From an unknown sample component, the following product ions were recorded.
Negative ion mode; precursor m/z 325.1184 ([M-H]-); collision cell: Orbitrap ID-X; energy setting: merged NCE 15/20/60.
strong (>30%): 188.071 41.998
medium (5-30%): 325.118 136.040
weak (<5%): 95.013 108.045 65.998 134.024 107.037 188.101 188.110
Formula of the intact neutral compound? C18H18N2O4. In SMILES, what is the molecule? O=C(NCC1(O)CCc2ccccc21)Nc1ccc2c(c1)OCO2.
